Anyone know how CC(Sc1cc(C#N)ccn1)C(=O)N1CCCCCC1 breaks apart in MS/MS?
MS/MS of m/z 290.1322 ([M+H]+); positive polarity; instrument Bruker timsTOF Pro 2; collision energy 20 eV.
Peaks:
TALL, above 30% of base peak: 191.0278 | MEDIUM, 5-30%: 193.0237, 163.0330, 100.1123
Ion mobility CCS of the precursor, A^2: 169.3
